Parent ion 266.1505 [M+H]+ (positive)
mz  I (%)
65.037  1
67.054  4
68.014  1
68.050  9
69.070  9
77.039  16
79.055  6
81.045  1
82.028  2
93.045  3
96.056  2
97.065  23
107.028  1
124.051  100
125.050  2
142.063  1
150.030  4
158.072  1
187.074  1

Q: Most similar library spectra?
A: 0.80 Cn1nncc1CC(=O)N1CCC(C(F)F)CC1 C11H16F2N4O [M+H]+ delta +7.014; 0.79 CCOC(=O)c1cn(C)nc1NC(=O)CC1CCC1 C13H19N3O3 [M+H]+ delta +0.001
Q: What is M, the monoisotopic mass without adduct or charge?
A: 265.1426
Q: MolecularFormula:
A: C13H19N3O3
Q: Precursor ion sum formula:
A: C13H20N3O3+
Q: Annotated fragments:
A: 124.051 C5H6N3O+; 97.065 C6H9O+; 77.039 C6H5+
Q: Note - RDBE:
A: 6
Q: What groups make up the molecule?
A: ester, amide, pyrazole
Q: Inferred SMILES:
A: CCOC(=O)c1cn(C)nc1NC(=O)C1CC1(C)C
Q: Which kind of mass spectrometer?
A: Bruker timsTOF Pro 2
Q: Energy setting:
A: 60 eV
Q: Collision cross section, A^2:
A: 163.7
